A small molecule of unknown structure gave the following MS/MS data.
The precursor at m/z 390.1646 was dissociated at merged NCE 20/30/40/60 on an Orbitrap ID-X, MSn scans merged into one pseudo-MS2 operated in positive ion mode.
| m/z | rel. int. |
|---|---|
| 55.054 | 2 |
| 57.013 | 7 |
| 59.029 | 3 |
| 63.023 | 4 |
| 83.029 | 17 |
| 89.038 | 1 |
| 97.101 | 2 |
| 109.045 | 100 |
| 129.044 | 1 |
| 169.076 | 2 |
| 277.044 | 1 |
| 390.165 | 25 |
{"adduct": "[M+H]+", "fragments": "109.045 C7H6F+", "formula": "C20H24FN3O2S", "rdbe": "10", "smiles": "O=C(Cc1cc(=O)nc(SCc2ccc(F)cc2)[nH]1)NCC1CCCCC1"}
